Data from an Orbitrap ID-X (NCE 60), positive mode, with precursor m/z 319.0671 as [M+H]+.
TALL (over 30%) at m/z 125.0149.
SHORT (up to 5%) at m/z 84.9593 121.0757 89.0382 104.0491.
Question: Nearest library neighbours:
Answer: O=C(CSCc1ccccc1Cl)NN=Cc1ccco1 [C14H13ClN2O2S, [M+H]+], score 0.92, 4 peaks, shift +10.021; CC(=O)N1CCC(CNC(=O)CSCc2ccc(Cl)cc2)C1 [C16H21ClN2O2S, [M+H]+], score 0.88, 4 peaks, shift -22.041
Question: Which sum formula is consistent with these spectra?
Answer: C16H15ClN2OS
Question: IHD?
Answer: 10
Question: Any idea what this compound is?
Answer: N'-benzylidene-2-[(4-chlorobenzyl)sulfanyl]acetohydrazide
Question: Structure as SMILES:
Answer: c1cc(Cl)ccc1CSCC(=O)NN=Cc1ccccc1
